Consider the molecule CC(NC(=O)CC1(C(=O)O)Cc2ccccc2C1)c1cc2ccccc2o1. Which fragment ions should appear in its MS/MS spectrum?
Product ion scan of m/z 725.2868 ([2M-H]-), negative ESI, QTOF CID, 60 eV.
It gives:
344.1291;1.000, 362.1401;0.316, 318.1514;0.234, 160.0770;0.201, 316.1349;0.198, 200.0714;0.074, 302.1194;0.068, 202.0869;0.057, 157.0656;0.050, 96.0462;0.039, 117.0346;0.039, 326.1197;0.038, 210.0925;0.034, 199.0648;0.022
